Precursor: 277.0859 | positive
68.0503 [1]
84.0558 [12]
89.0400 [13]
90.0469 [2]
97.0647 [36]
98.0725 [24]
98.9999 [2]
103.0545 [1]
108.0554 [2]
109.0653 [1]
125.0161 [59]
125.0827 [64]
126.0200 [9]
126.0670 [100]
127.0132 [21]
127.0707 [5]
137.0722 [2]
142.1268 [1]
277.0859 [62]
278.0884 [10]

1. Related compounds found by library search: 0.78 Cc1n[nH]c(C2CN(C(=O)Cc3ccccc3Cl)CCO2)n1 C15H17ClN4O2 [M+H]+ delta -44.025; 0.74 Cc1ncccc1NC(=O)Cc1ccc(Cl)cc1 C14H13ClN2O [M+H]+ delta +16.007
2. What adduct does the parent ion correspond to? [M+H-H2O]+
3. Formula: C13H15ClN4O2
4. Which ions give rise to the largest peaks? 126.0670 C5H8N3O+, 125.0827 C5H9N4+, 125.0161 C7H6Cl+, 98.0725 C4H8N3+, 89.0400 C7H5+
5. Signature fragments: 125.0161 = chlorobenzyl
6. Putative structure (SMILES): Cc1nc(C(CO)NC(=O)Cc2ccc(Cl)cc2)n[nH]1
7. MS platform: Bruker timsTOF Pro 2
8. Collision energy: 20/40/60 eV combined
9. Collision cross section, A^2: 163.6
